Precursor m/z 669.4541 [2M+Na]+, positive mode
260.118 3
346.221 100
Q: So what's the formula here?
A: C16H29N5O2
Q: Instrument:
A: Bruker timsTOF Pro 2
Q: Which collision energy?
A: stepped 20/40/60 eV
Q: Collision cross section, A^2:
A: 285.1
